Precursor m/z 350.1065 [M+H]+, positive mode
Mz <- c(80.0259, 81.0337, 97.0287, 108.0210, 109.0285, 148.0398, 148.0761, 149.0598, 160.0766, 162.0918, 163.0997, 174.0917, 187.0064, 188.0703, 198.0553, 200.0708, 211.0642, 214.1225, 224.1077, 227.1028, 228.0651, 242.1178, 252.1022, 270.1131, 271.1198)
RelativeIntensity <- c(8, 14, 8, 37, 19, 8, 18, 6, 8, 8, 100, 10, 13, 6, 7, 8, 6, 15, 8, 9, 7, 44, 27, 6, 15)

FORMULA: C17H19NO5S
FRAGMENTS: 252.1022 C16H14NO2+; 242.1178 C15H16NO2+; 163.0997 C10H13NO+; 109.0285 C6H5O2+; 108.0210 C6H4O2+
SMILES: CC1(C)Cc2cccc(NC(=O)c3ccc(CS(C)(=O)=O)o3)c2O1
INSTRUMENT: Bruker timsTOF Pro 2
COLLISION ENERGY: 40 eV
CCS: 183.1
